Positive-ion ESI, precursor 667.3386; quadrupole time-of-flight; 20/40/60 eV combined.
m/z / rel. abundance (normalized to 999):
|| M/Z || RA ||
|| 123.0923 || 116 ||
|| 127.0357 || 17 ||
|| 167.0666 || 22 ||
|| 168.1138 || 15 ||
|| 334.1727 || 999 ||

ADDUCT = [2M+H]+
NEUTRAL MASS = 333.1653
FORMULA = C18H21F2N3O
FRAGMENTS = 334.1727 C18H22F2N3O+
NAME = N-{[1-(2,6-difluorophenyl)cyclopropyl]methyl}-2-(3,5-dimethyl-1H-pyrazol-4-yl)propanamide
SMILES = N(CC1(c2c(F)cccc2F)CC1)C(=O)C(C)c1c(C)n[nH]c1C
